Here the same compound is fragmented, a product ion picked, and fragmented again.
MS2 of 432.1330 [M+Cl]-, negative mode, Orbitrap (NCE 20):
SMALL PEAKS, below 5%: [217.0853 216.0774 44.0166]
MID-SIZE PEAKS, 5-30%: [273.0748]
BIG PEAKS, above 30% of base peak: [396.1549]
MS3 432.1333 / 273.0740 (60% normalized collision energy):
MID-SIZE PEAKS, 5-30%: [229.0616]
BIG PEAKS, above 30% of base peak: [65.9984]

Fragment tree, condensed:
C21H23ClN3O5-, minus C8H12ClO gives C13H11N3O4-
1. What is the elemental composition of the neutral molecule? C21H23N3O5
2. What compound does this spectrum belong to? Navarixin
3. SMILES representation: c1(C(=O)N(C)C)cccc(Nc2c(NC(CC)c3ccc(C)o3)c(=O)c2=O)c1O
